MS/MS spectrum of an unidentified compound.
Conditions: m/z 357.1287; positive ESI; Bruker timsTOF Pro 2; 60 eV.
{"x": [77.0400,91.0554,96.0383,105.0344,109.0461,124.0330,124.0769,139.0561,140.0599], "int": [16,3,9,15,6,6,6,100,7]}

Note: [M+H]+ assumed; M = 357.1287 - 1.0073 = 356.1214 Da.
Elemental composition C16H21FN2O4S (+2.3 ppm, RDBE 7), picked from 100 formulas within 10 ppm.
Fragment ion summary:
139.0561 C8H8FO+, loss of C8H14N2O3S
124.0330 C7H5FO+, loss of C9H17N2O3S
109.0461 C7H6F+, loss of C9H16N2O4S; fluorobenzyl
96.0383 C6H5F+, loss of C10H17N2O4S
The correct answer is 5-({[(3-fluoro-4-methoxyphenyl)methyl](methyl)amino}methyl)-N,N-dimethylfuran-2-sulfonamide, C16H21FN2O4S, SMILES COc1ccc(CN(C)Cc2ccc(S(=O)(=O)N(C)C)o2)cc1F.
